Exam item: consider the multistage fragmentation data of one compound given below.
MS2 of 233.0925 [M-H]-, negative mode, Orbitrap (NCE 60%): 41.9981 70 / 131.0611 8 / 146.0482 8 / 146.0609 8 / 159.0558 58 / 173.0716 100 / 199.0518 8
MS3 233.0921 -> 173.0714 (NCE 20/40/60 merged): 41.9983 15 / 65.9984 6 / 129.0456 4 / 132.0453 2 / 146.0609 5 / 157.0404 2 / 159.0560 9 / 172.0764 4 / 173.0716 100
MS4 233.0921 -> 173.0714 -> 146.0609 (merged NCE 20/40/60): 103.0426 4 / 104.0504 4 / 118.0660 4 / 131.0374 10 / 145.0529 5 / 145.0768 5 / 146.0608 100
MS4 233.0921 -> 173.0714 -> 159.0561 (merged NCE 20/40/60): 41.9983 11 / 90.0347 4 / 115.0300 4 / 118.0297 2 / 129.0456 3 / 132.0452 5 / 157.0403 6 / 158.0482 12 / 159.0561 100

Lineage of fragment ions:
C12H13N2O3- -(C2H4O2)-> C10H9N2O- -(CHN)-> C9H8NO-
C12H13N2O3- -(C2H4O2)-> C10H9N2O- -(CH2)-> C9H7N2O-
- What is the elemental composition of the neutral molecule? C12H14N2O3
- SMILES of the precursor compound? Cc1nc2onc(C)c2c(C)c1CCC(=O)O
